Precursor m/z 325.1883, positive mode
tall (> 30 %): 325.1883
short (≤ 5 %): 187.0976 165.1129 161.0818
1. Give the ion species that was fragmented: [M+H]+
2. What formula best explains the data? C16H20N8
3. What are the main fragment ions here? 187.0976 C10H11N4+
4. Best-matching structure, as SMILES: CCNc1nccc(N2CCN(c3nccn4nccc34)CC2)n1
5. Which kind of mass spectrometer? Orbitrap ID-X
6. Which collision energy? NCE 20
